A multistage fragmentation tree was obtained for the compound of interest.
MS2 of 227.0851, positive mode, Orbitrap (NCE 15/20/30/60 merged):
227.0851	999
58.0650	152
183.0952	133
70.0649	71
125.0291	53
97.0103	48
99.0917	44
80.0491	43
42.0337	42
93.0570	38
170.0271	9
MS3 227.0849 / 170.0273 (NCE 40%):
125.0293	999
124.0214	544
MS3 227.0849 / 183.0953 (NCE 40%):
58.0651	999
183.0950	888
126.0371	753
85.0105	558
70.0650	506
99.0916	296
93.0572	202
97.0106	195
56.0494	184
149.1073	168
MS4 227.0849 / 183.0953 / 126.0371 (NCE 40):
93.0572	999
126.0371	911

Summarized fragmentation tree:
C10H15N2O2S+, minus C3H7N gives C7H8NO2S+
C10H15N2O2S+, minus CO2 gives C9H15N2S+, minus C3H7N gives C6H8NS+
Adduct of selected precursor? [M+H]+. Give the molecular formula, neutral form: C10H14N2O2S. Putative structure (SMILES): C1CN(c2ccc(C(=O)O)s2)CCN1C.
